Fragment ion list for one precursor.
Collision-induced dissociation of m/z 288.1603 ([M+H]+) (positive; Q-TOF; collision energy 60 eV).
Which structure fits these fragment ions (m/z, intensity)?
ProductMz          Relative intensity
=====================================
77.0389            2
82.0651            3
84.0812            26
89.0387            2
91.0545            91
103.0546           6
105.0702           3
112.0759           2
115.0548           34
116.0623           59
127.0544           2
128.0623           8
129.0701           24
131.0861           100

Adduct [M+H]+ -> M = 288.1603 - 1.0073 = 287.1530 Da
Mass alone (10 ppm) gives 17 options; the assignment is C17H21NO3, error +3.1 ppm, RDBE 8.
Peak-by-peak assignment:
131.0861 C10H11+, loss of C7H11NO3
116.0623 C9H8+, loss of C8H14NO3
115.0548 C9H7+, loss of C8H15NO3
91.0545 C7H7+, loss of C10H15NO3; benzyl/tropylium
84.0812 C5H10N+, loss of C12H12O3
Structural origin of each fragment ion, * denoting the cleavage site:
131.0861 *Cc1ccc2c(c1)CCC2
116.0623 *c1ccc2c(c1)CCC2
115.0548 *c1ccc2c(c1)CCC2
84.0812 *N1CCC(*)(C)C1
On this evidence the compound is 1-[2-(2,3-dihydro-1H-inden-5-yl)acetyl]-3-methylpyrrolidine-3-carboxylic acid (C17H21NO3), SMILES CC1(C(=O)O)CCN(C(=O)Cc2ccc3c(c2)CCC3)C1.
